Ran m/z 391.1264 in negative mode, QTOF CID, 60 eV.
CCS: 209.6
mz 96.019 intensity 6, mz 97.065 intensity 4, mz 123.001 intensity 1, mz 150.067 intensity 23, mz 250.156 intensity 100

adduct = [M-H]-
neutral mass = 392.1341
formula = C18H24N4O2S2
smiles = O=C(Nc1nnc(-c2ccsc2)s1)N1CCC(OCC2CCCC2)CC1
